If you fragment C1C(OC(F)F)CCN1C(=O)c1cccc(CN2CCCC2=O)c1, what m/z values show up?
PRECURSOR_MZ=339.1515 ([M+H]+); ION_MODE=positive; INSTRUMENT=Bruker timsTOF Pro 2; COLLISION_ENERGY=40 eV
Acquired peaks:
>30%: 119.050 202.087
5-30%: 91.055 [C7H7+] 174.092
CCS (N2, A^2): 176.2
